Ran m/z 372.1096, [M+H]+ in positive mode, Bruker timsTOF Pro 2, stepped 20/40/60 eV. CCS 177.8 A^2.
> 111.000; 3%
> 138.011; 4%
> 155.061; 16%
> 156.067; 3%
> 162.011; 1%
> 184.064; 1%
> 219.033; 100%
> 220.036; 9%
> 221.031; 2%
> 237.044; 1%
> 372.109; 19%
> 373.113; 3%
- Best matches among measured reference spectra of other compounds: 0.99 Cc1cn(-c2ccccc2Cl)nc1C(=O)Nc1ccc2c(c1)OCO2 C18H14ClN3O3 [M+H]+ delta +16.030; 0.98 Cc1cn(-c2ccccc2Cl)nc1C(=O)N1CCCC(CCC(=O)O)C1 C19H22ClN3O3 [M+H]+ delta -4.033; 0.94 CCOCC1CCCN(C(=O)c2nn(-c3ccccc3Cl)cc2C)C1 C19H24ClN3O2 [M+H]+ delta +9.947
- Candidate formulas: C17H17ClF3N3O (+3.0 ppm), C12H22F5NO2S2 (+3.0 ppm), C8H21Cl2F2N7O3 (-7.5 ppm), C14H26ClNO4S2 (+8.5 ppm); 114 CHNOPSFCl formulas within 10 ppm
- Neutral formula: C17H17ClF3N3O
- Elemental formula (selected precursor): C17H18ClF3N3O+
- 2D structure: Cc1cn(-c2ccccc2Cl)nc1C(=O)N1CCCC(C(F)(F)F)C1
